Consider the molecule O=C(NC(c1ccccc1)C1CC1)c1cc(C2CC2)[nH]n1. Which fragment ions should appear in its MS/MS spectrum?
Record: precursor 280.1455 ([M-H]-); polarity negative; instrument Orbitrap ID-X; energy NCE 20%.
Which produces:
[107.061:21];
[172.076:6];
[280.145:100]
